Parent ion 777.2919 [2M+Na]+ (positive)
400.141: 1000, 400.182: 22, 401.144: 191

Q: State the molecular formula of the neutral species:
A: C19H24ClN3O3
Q: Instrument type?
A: Bruker timsTOF Pro 2
Q: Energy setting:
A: 20 eV
Q: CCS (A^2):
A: 281.3
